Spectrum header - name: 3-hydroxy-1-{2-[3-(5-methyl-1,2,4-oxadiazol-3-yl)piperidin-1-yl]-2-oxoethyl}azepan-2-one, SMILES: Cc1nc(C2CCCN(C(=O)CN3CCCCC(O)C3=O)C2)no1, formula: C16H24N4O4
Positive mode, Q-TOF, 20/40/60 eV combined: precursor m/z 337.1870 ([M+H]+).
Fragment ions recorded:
0-5%: [337.186 [C16H25N4O4+]]
5-30%: [70.065 [C4H8N+],85.065 [C5H9O+],126.102 [C6H12N3+]]
30-100%: [114.092 [C6H12NO+],142.087 [C7H12NO2+],168.113 [C8H14N3O+],170.082 [C8H12NO3+]]
